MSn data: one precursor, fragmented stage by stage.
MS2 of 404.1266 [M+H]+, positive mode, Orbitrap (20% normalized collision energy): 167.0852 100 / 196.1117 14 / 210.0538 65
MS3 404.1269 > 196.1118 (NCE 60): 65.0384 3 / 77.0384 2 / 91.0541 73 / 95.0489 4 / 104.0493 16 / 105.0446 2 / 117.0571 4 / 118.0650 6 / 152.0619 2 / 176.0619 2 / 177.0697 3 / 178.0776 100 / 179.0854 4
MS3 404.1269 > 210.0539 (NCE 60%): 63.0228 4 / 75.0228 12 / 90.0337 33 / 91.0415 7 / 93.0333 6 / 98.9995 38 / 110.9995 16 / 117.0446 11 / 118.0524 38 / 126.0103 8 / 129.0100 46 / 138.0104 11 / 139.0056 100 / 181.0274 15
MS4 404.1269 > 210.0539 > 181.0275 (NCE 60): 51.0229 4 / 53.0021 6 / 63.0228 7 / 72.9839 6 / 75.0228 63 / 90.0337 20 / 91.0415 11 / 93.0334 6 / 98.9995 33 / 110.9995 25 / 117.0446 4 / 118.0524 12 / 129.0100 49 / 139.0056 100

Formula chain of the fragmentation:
C22H19ClN5O+ -(C8H5ClN4O)-> C14H14N+
C22H19ClN5O+ -(C14H10O)-> C8H9ClN5+ -(CH3N)-> C7H6ClN4+
formula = C22H18ClN5O
smiles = O=C(NCc1nnnn1-c1ccc(Cl)cc1)C(c1ccccc1)c1ccccc1
